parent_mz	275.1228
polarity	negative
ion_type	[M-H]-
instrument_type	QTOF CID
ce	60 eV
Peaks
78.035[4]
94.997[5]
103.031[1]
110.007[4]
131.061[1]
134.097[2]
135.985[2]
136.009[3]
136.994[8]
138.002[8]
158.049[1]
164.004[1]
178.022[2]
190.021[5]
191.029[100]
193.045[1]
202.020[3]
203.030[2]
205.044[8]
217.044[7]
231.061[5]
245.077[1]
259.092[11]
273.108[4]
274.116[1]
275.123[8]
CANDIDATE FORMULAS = C15H20N2OS (+1.6 ppm), C14H22ClFO2 (+3.0 ppm), C7H19ClF2N6O (+8.6 ppm); 22 CHNOPSFCl formulas within 10 ppm
FORMULA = C15H20N2OS
SMILES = Cc1cc2c(=O)[nH]c(C3CCCC(C)(C)C3)nc2s1
